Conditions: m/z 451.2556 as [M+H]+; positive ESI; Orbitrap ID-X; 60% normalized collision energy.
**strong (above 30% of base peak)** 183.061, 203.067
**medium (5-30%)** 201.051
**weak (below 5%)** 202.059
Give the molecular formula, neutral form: C28H32F2N2O. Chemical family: Diphenylmethanes. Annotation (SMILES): Fc1ccc(C(OCCN2CCN(CCCc3ccccc3)CC2)c2ccc(F)cc2)cc1. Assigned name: Vanoxerine.
